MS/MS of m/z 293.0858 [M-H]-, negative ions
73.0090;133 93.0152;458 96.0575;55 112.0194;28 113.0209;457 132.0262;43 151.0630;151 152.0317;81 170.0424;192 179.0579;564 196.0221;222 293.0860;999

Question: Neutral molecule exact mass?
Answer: 294.0928
Question: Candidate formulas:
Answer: C13H12F2N4O2 (+0.8 ppm), C8H15F5N4S (-2.3 ppm), C12H16F2O6 (+5.4 ppm), C16H19FS2 (+6.3 ppm), C13H15FN4OS (-6.7 ppm); 41 CHNOPSFCl formulas within 10 ppm
Question: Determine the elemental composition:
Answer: C13H12F2N4O2
Question: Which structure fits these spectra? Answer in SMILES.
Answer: Cn1cc(NC(=O)CNC(=O)c2cc(F)cc(F)c2)cn1
Question: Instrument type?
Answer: Bruker timsTOF Pro 2
Question: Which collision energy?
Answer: 20/40/60 eV combined
Question: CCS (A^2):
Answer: 167.1
